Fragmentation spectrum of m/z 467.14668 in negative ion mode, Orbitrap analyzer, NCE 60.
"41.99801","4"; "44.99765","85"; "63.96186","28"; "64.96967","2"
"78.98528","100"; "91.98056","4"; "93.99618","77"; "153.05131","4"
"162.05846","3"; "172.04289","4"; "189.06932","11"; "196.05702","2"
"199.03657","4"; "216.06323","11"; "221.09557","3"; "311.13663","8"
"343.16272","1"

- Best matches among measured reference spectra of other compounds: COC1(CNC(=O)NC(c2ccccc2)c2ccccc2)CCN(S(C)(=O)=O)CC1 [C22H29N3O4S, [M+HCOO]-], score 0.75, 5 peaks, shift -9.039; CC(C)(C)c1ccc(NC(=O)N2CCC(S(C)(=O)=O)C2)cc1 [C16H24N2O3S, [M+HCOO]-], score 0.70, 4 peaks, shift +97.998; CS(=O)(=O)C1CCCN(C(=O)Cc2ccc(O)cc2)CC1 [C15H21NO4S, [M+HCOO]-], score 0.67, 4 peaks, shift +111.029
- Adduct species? [M+HCOO]-
- Provide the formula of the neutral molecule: C18H25F3N2O4S
- Which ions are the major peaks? 93.99618 CH4NO2S-; 91.98056 CH2NO2S-; 78.98528 CH3O2S-; 63.96186 O2S-; 41.99801 CNO-
- IHD? 6
- What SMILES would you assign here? COC1(CNC(=O)CCc2ccc(C(F)(F)F)cc2)CCN(S(C)(=O)=O)CC1
